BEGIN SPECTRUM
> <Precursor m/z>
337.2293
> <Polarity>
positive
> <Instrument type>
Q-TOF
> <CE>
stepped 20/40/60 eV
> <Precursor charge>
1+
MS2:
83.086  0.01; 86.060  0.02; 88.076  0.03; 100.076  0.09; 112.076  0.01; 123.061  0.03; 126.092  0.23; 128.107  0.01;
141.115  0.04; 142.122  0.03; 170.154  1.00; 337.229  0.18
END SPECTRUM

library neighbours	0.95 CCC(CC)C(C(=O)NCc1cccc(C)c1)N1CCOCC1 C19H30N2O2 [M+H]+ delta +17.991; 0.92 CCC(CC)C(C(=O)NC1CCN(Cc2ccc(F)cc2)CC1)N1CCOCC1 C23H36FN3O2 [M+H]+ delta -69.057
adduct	[M+H]+
candidate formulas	C19H29FN2O2 (+2.1 ppm), C17H34FO3P (-2.8 ppm), C11H28N8O4 (-3.9 ppm), C12H26F2N8O (+6.7 ppm), C14H27F3N6 (-8.6 ppm); 19 CHNOPSFCl formulas within 10 ppm
formula	C19H29FN2O2
groups	amide, tertiary amine, benzene ring, morpholine, aryl fluoride
smiles	C(=O)(NCc1ccc(F)c(C)c1)C(C(CC)CC)N1CCOCC1
